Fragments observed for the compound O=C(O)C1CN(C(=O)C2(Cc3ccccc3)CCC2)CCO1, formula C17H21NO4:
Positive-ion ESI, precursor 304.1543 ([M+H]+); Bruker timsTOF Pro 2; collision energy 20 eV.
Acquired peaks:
MZ,Intensity,annotation
145.1015,1.000,C11H13+
304.1547,0.246,C17H22NO4+
91.0545,0.203,C7H7+
173.0967,0.082,C12H13O+
258.1495,0.030,C16H20NO2+
